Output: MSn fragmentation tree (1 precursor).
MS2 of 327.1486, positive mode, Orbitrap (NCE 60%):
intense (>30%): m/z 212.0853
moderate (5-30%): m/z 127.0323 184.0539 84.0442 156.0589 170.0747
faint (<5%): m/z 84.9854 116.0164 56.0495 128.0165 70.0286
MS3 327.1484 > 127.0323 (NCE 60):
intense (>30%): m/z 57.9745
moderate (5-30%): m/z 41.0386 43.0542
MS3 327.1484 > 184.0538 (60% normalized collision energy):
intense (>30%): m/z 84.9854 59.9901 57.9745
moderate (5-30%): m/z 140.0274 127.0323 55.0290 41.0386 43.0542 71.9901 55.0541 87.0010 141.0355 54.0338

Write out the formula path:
C14H23N4O3S+ -(C9H16N2O3)-> C5H7N2S+
C14H23N4O3S+ -(C7H13NO2)-> C7H10N3OS+
adduct: [M+H]+
formula: C14H22N4O3S
smiles: CC(C)c1nnc(N2CCOC(C(=O)N3CCOCC3)C2)s1
